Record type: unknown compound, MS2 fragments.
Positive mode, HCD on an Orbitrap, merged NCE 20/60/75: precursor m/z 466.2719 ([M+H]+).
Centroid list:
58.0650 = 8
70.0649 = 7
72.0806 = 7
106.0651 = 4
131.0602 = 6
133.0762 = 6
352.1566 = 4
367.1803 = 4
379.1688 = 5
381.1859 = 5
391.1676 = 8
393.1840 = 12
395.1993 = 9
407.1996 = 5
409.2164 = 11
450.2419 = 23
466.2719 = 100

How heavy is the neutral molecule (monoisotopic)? 465.2641. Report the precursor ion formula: C28H32N7+. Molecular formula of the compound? C28H31N7. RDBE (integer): 17. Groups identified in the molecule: tertiary amine, aniline nitrogen, benzene ring, piperazine, imidazole. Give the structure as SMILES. Cc1cc(N(C)C)ccc1-c1nc2ccc(-c3nc4ccc(N5CCN(C)CC5)cc4[nH]3)cc2[nH]1. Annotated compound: Methylproamine.
